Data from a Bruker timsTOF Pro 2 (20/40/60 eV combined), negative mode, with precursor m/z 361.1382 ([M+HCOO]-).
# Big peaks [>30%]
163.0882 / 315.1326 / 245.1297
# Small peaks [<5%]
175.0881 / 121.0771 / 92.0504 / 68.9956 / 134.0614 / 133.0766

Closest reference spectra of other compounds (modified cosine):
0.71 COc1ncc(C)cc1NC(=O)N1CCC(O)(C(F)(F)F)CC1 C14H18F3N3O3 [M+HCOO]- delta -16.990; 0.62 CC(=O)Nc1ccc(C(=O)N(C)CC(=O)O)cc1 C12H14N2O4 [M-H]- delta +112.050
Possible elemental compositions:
C10H25N2O7P (+0.2 ppm), C15H19F3N2O2 (+0.4 ppm), C11H21N6O3P (-4.0 ppm), C14H25N2O2PS (+8.1 ppm), C10H20N8O2S (-9.5 ppm); 43 CHNOPSFCl formulas within 10 ppm
Identify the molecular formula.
C15H19F3N2O2
Give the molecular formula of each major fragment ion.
315.1326 C15H18F3N2O2-; 245.1297 C14H17N2O2-; 175.0881 C10H11N2O-; 163.0882 C9H11N2O-; 121.0771 C7H9N2-
Translate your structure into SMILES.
FC(F)(F)C1(O)CCN(Cc2ccccc2NC(C)=O)CC1
